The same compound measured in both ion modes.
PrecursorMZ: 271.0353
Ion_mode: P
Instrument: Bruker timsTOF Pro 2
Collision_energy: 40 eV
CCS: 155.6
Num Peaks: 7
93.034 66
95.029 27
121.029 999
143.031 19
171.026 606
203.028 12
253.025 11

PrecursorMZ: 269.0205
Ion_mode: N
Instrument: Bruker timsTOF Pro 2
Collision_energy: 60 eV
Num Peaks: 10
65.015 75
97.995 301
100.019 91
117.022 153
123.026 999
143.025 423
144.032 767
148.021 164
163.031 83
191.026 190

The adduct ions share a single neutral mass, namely 270.0280 from 271.0353 as [M+H]+; 270.0278 from 269.0205 as [M-H]-.
1. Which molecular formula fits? C11H8F2N2O2S
2. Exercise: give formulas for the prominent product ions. from the [M-H]- precursor, 148.021 C8H3FNO-, 123.026 C7H4FO-, 117.022 C7H3NO-, 100.019 C7H2N-, 97.995 C3H2N2S-
3. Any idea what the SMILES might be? O=C(Nc1nccs1)c1ccc(OC(F)F)cc1
